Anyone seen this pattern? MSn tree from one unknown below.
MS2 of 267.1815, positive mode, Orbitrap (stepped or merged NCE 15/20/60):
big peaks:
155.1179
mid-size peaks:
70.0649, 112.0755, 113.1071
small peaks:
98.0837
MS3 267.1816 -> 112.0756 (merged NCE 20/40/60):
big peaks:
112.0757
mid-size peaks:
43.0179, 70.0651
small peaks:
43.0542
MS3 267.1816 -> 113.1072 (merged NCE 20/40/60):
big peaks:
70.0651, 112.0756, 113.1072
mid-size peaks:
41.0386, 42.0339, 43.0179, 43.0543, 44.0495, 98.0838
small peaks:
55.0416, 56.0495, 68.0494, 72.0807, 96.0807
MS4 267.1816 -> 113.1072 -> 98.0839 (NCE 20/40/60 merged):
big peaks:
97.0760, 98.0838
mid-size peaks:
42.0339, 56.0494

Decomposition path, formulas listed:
C13H23N4O2+ -(C7H13N3O)-> C6H10NO+
C13H23N4O2+ -(C7H10N2O2)-> C6H13N2+ -(CH3)-> C5H10N2+
Question: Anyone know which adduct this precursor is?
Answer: [M+H]+
Question: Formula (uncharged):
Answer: C13H22N4O2
Question: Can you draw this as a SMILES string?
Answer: CC(=O)N1CCN(C(C)c2nc(C(C)C)no2)CC1
